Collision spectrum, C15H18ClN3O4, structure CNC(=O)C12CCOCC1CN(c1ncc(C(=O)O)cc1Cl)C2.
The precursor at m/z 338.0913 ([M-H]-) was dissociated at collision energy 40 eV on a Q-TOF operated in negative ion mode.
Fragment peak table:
ions <- data.frame(moz = c(94.0670, 97.0661, 111.0333, 124.0766, 126.0919, 127.0073, 171.0939, 180.0582, 183.0933, 201.1036, 207.0695, 219.0706, 258.1245),
  ab = c(5, 4, 3, 11, 6, 73, 7, 4, 3, 78, 100, 18, 10),
  ann = c("C6H8N-", "C6H9O-", NA, "C7H10NO-", "C7H12NO-", "C5H4ClN2-", NA, NA, NA, "C12H13N2O-", "C11H12ClN2-", "C12H12ClN2-", "C14H16N3O2-"))
